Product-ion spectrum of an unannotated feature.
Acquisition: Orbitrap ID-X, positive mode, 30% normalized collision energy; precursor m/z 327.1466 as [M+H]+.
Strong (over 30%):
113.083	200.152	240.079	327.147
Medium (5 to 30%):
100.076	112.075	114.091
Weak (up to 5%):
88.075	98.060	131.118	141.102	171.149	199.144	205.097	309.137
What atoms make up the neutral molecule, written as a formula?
C16H23ClN2O3
Compound:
2-(4-chlorophenoxy)-2-methyl-N-(2-morpholin-4-ylethyl)propanamide
2D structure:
CC(C)(Oc1ccc(Cl)cc1)C(=O)NCCN1CCOCC1
